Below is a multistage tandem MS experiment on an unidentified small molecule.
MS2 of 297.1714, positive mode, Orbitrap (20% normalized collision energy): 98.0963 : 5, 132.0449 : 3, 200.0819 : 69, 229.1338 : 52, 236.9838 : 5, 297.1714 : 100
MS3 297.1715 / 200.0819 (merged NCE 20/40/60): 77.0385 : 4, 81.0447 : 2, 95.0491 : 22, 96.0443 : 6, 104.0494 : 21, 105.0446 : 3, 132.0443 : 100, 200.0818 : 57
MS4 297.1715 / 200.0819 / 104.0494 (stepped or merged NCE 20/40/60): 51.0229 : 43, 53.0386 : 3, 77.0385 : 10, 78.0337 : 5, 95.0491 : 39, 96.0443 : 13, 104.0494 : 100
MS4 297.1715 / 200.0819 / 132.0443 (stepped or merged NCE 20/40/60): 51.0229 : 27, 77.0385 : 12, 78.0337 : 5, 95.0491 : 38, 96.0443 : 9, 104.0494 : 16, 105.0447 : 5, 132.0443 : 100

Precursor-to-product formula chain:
C17H21N4O+, minus C6H11N gives C11H10N3O+, minus C4H4N2O gives C7H6N+
C17H21N4O+, minus C6H11N gives C11H10N3O+, minus C3H4N2 gives C8H6NO+
Adduct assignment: [M+H]+. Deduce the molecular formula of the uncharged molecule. C17H20N4O. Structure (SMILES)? O=C(Nc1cccc(Cn2ccnc2)c1)N1C2CCC1CC2.
